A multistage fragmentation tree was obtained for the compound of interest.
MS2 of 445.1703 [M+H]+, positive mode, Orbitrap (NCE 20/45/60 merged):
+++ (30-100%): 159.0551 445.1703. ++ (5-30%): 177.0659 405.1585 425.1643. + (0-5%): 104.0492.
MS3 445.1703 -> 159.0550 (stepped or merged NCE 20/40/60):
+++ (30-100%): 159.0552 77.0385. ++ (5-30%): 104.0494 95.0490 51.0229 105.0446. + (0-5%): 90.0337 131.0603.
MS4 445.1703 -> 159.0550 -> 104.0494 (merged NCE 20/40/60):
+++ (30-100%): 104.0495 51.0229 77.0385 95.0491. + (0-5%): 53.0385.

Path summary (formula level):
C20H20F3N8O+ -(C11H13F3N6)-> C9H7N2O+ -(C2HNO)-> C7H6N+
1. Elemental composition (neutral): C20H19F3N8O
2. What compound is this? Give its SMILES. N1(C(=O)c2nn(C)c3ccccc23)CCCN(c2ccc3nnc(C(F)(F)F)n3n2)CC1
